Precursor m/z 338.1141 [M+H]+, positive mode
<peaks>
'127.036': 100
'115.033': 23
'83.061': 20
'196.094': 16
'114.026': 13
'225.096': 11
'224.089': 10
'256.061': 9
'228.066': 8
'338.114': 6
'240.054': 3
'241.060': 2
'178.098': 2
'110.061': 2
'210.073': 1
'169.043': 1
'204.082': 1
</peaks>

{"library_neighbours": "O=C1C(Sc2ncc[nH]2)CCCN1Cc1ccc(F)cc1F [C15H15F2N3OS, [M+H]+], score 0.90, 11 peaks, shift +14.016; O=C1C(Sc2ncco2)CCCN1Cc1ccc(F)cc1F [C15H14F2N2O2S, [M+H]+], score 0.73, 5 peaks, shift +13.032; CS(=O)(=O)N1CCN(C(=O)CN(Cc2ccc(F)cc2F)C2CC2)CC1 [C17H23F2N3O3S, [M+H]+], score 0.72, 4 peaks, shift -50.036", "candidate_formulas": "C10H16F5N3O4 (+2.2 ppm), C16H17F2N3OS (+2.3 ppm), C14H19F3NO3P (+4.0 ppm); 68 CHNOPSFCl formulas within 10 ppm", "formula": "C16H17F2N3OS", "rdbe": "9", "smiles": "Cn1ccnc1SC1CCCN(Cc2ccc(F)cc2F)C1=O", "name": "1-[(2,4-difluorophenyl)methyl]-3-[(1-methyl-1H-imidazol-2-yl)sulfanyl]piperidin-2-one", "instrument": "Bruker timsTOF Pro 2", "collision_energy": "40 eV", "ccs": "173.8"}
